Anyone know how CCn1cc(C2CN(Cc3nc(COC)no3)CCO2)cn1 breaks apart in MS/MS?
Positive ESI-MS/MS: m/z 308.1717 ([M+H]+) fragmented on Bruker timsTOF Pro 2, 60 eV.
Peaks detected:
strong (>30%): 81.0460 [C4H5N2+] 95.0614 [C5H7N2+] 109.0770 [C6H9N2+] 120.0572 [C6H6N3+] 123.0917 [C7H11N2+]
medium (5-30%): 80.0508 [C5H6N+] 93.0472 [C5H5N2+] 98.0612 [C5H8NO+] 107.0612 [C6H7N2+] 134.0725 [C7H8N3+] 148.0876 [C8H10N3+] 164.0826 [C8H10N3O+]
CCS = 166.9
